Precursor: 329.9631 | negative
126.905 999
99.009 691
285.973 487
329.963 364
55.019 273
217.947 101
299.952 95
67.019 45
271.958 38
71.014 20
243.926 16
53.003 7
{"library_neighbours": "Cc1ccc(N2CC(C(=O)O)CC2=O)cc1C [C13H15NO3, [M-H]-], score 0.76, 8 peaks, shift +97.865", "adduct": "[M-H]-", "formula": "C11H10INO3", "fragments": "285.973 C10H9INO-, 126.905 I-, 99.009 C4H3O3-", "groups": "carboxylic acid, lactam, benzene ring", "smiles": "Ic1ccc(N2CC(C(=O)O)CC2=O)cc1", "name": "1-(4-iodophenyl)-5-oxopyrrolidine-3-carboxylic acid", "instrument": "Orbitrap ID-X, MSn scans merged into one pseudo-MS2", "collision_energy": "stepped or merged NCE 20/30/40/60"}
